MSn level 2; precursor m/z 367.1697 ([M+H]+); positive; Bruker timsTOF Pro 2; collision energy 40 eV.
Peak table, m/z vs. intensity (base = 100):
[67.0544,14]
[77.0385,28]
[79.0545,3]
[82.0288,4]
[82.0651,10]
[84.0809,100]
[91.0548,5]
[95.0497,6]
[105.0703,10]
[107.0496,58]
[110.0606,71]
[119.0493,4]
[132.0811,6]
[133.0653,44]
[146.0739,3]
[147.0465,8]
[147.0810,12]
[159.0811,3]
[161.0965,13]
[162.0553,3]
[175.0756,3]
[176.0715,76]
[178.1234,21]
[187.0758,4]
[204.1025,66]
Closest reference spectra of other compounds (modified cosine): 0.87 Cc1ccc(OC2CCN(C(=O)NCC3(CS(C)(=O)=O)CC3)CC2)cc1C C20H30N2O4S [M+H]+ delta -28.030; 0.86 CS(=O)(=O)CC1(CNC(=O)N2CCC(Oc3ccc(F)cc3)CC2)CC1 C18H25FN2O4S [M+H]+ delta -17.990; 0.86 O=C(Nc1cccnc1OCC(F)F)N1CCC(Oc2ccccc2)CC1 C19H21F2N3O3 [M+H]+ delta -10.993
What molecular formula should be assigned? C18H26N2O4S
Indicative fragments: 84.0809 = tetrahydropyridinium (piperidine type); 77.0385 = phenyl
Annotated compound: N-{[1-(methanesulfonylmethyl)cyclopropyl]methyl}-4-phenoxypiperidine-1-carboxamide
Annotation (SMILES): CS(=O)(=O)CC1(CNC(=O)N2CCC(Oc3ccccc3)CC2)CC1
